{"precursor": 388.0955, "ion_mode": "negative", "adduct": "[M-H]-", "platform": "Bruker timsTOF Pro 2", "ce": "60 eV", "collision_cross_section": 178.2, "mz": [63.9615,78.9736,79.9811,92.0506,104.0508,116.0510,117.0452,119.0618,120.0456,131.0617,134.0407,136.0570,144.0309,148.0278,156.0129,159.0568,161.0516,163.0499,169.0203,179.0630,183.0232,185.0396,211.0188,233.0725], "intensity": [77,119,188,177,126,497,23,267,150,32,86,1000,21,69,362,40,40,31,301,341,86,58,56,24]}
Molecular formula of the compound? C16H18F3N3O3S
Any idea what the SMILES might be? Cc1cc(C(=O)NCc2ccc(S(N)(=O)=O)cc2)c(C)n1CC(F)(F)F
State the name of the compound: 2,5-dimethyl-N-[(4-sulfamoylphenyl)methyl]-1-(2,2,2-trifluoroethyl)-1H-pyrrole-3-carboxamide
